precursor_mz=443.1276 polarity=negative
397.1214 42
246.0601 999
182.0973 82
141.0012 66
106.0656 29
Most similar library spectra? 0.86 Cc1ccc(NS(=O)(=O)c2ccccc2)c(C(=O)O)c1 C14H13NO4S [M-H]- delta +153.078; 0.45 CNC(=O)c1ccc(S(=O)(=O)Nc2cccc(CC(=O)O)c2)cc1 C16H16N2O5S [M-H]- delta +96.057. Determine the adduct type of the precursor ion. [M+HCOO]-. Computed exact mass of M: 398.1300. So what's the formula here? C21H22N2O4S. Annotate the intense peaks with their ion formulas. 397.1214 C21H21N2O4S-, 246.0601 C13H12NO2S-, 141.0012 C6H5O2S-. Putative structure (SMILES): Cc1ccc(N(CCC(=O)NCc2ccco2)S(=O)(=O)c2ccccc2)cc1. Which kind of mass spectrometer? Bruker timsTOF Pro 2. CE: stepped 20/40/60 eV. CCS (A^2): 202.3.
